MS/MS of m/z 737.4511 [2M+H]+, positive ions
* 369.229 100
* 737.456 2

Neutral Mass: 368.2212
Formula: C21H28N4O2
Precursor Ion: C42H57N8O4+
Instrument: Bruker timsTOF Pro 2
Collision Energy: 20 eV
Ccs: 264.9
